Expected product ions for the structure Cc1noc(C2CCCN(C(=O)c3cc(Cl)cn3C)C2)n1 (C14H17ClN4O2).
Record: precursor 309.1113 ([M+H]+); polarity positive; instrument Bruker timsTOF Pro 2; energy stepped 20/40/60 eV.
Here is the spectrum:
# mass Height assignment
142.006 1.000 C6H5ClNO+
194.093 0.377 C9H12N3O2+
114.011 0.115 C5H5ClN+
87.000 0.076
309.112 0.071 C14H18ClN4O2+
78.035 0.048 C5H4N+
83.025 0.020 C3H3N2O+
